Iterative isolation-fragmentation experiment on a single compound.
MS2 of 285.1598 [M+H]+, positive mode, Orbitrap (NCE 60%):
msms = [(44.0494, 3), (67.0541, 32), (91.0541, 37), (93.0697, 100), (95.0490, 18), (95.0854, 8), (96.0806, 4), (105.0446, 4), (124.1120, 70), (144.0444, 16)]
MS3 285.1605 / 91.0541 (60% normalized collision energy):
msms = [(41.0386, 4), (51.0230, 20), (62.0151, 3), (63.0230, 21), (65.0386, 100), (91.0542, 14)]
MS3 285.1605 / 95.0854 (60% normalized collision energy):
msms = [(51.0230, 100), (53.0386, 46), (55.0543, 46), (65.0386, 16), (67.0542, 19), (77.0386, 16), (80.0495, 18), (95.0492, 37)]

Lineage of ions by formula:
C17H21N2O2+, minus C10H14N2O2 gives C7H7+
C17H21N2O2+, minus C10H10N2O2 gives C7H11+
State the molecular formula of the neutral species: C17H20N2O2
What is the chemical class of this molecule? Organoheterocyclic compounds > Indoles and derivatives > Indolecarboxylic acids and derivatives
What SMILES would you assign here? CN1C2CCC1CC(OC(=O)c1c[nH]c3ccccc13)C2
Name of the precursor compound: tropisetron
